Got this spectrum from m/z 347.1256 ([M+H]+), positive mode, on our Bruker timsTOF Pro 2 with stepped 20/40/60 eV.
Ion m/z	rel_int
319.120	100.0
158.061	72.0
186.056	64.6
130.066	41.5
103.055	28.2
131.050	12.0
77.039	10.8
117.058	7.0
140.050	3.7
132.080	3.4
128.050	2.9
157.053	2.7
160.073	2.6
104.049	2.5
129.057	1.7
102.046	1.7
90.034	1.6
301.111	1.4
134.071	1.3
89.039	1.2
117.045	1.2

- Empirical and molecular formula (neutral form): C18H14N6O2
- Elucidated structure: Cc1nc(-c2ccco2)ccc1C(=O)Nc1cccc(-n2cnnn2)c1
